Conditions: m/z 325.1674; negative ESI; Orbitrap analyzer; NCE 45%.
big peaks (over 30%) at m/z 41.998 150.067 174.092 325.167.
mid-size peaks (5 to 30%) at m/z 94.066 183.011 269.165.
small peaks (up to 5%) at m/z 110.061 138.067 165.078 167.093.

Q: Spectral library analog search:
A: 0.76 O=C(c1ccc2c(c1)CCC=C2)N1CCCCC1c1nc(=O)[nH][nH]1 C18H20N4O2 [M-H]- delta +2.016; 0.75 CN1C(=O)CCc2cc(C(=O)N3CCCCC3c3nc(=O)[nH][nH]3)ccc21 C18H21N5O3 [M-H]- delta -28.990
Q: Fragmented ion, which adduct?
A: [M-H]-
Q: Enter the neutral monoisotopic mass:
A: 326.1743
Q: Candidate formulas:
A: C18H22N4O2 (+1.2 ppm), C14H27FO7 (+1.8 ppm), C18H30OS2 (+2.7 ppm), C10H26N6O4S (+3.2 ppm); 15 CHNOPSFCl formulas within 5 ppm
Q: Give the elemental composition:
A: C18H22N4O2
Q: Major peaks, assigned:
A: 174.092 C11H12NO-, 150.067 C7H8N3O-, 41.998 CNO-
Q: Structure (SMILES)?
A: O=C(c1ccc2c(c1)CCCC2)N1CCCCC1c1nc(=O)[nH][nH]1
Q: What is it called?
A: 5-[1-(5,6,7,8-tetrahydronaphthalene-2-carbonyl)piperidin-2-yl]-2,3-dihydro-1H-1,2,4-triazol-3-one
